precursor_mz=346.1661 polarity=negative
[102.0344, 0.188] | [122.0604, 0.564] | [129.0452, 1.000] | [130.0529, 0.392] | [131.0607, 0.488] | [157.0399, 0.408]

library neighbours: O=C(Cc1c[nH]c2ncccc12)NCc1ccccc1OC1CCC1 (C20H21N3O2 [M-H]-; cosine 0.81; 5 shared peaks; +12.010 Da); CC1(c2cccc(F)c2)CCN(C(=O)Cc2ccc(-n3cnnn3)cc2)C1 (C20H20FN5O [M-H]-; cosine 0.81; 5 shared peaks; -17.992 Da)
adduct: [M-H]-
candidate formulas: C11H27ClFN5O4 (-0.5 ppm), C20H29NS2 (-2.2 ppm), C13H26N5O4P (+3.3 ppm), C20H21N5O (-3.6 ppm), C9H26FN7O4S (-5.0 ppm); 21 CHNOPSFCl formulas within 5 ppm
formula: C20H21N5O
smiles: CC1(c2ccccc2)CC(NC(=O)Cc2ccc(-n3cnnn3)cc2)C1
instrument: Orbitrap ID-X
collision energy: NCE 60
